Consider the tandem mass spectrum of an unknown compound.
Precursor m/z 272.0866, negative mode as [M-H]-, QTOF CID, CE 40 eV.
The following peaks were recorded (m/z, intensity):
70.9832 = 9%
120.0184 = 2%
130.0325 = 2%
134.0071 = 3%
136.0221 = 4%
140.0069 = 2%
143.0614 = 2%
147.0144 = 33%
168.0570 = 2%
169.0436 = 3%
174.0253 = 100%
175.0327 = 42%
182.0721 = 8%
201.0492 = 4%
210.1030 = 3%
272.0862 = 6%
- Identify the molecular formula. C14H15N3OS
- Output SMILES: O=C(Nc1cnc(-c2ccccc2)s1)C1CCCN1
